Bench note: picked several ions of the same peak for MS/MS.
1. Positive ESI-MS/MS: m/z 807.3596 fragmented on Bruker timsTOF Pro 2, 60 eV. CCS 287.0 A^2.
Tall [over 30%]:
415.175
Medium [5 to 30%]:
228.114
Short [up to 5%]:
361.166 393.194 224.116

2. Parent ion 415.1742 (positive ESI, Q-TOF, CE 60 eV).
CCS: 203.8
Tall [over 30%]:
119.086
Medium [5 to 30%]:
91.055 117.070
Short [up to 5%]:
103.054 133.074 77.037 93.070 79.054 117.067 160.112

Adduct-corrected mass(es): 392.1852 from 807.3596 as [2M+Na]+, 392.1850 from 415.1742 as [M+Na]+.
{"formula": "C22H24N4O3", "fragments": "from the [M+Na]+ precursor, 119.086 C9H11+, 117.070 C9H9+, 103.054 C8H7+, 91.055 C7H7+", "smiles": "COC(=O)Cc1ccccc1NC(=O)c1nc(C)n(-c2ccccc2C(C)C)n1"}
